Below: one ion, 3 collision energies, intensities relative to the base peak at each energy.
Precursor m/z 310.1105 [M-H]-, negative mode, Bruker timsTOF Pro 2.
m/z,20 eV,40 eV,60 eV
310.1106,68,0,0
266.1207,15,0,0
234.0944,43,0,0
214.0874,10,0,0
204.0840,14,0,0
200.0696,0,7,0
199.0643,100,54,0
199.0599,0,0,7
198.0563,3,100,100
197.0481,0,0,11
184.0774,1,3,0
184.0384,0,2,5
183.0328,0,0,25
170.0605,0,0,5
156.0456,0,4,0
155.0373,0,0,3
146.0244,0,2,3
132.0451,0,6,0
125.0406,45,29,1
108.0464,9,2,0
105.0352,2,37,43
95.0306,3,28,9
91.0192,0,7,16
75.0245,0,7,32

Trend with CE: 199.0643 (C12H9NO2-) dominant early, 198.0563 (C12H8NO2-) dominant late.
Formula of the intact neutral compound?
C15H18FNO5
Elucidated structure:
c1(F)c(OC)cccc1C(=O)N1CCC(COC)(C(=O)O)C1
